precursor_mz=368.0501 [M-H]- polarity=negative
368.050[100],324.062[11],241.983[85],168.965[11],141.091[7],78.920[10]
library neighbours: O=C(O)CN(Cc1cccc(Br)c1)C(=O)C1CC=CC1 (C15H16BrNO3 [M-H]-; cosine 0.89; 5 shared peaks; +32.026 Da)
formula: C16H20BrNO4
smiles: O=C(O)CN(Cc1cccc(Br)c1)C(=O)CC1CCOCC1
instrument: Bruker timsTOF Pro 2
collision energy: 20 eV
ccs: 183.8
